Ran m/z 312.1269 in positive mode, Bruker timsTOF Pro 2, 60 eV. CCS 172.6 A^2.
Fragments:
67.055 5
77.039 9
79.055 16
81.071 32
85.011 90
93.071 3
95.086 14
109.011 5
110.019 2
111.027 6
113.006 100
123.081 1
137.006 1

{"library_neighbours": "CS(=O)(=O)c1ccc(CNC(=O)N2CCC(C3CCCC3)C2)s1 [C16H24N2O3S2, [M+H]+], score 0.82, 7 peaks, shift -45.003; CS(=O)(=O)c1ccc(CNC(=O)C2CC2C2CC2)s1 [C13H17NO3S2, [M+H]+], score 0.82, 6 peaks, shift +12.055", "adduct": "[M+H]+", "formula": "C15H21NO4S", "precursor_ion": "C15H22NO4S+", "fragments": "85.011 C4H5S+, 81.071 C6H9+, 79.055 C6H7+", "groups": "carboxylic acid; amide; thiophene", "smiles": "CC1CCC(CCC(=O)NC(CC(=O)O)c2cccs2)O1"}
